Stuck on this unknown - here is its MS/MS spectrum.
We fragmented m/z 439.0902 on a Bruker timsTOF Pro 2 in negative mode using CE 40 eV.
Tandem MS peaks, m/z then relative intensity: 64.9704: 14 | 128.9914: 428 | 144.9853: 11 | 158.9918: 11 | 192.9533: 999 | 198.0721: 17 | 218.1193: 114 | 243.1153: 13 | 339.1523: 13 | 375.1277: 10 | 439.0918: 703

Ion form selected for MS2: [M-H]-
Exact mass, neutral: 440.0973
Neutral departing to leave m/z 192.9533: C14H18N2O2
Write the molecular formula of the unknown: C20H22ClFN2O4S
How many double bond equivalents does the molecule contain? 10
Q: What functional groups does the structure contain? amide, sulfonamide, benzene ring, aryl fluoride, aryl chloride
Candidate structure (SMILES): O=C(NCC1CCCCO1)c1ccc(CNS(=O)(=O)c2ccc(F)c(Cl)c2)cc1
